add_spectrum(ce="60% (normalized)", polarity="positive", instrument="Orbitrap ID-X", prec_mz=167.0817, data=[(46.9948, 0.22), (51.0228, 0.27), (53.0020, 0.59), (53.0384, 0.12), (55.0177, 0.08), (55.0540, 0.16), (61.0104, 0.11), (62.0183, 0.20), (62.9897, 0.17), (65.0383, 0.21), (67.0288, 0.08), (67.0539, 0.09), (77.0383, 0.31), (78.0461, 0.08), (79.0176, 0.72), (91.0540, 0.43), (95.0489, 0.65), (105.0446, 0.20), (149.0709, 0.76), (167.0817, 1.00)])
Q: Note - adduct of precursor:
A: [M+H]+
Q: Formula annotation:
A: C8H10N2O2
Q: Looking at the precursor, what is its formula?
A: C8H11N2O2+
Q: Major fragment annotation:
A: 149.0709 C8H9N2O+; 105.0446 C6H5N2+; 67.0288 C3H3N2+; 55.0540 C4H7+; 53.0384 C4H5+
Q: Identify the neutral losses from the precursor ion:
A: H2O (water) to 149.0709
Q: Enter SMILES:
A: O=C(O)c1cc2n(n1)CCCC2
